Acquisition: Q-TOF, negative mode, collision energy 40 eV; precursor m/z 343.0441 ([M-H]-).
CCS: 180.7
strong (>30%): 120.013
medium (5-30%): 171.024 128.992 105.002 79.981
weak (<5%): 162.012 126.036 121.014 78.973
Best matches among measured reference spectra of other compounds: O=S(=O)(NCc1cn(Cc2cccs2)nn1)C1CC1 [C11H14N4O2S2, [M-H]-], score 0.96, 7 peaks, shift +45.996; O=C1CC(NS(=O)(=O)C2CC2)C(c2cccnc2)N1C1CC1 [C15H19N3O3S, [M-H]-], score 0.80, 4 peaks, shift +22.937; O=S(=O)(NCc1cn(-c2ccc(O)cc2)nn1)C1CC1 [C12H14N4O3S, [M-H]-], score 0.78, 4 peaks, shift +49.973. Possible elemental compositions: C11H17ClO10 (+1.0 ppm), C13H14ClFN4O2S (+1.1 ppm), C8H14F2N6O3S2 (-6.7 ppm), C16H16ClF2O2P (-8.9 ppm); 126 CHNOPSFCl formulas within 10 ppm. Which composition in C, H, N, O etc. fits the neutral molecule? C13H14ClFN4O2S. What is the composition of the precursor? C13H13ClFN4O2S-. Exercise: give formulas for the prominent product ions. 128.992 C6H3ClF-; 120.013 C3H6NO2S-; 105.002 C3H5O2S-; 79.981 H2NO2S-. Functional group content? sulfonamide; benzene ring; aryl fluoride; aryl chloride. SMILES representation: O=S(=O)(NCc1cn(Cc2cccc(Cl)c2F)nn1)C1CC1. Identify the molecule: N-({1-[(3-chloro-2-fluorophenyl)methyl]-1H-1,2,3-triazol-4-yl}methyl)cyclopropanesulfonamide.
